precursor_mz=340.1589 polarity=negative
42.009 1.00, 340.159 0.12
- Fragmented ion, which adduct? [M-H]-
- Predicted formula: C18H20FN5O
- What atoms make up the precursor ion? C18H19FN5O-
- Structural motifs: benzene ring; aryl fluoride
- Which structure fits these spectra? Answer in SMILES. CCCn1nnnc1NCc1ccccc1OCc1ccc(F)cc1
- MS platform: Orbitrap ID-X
- CE: 20% (normalized)
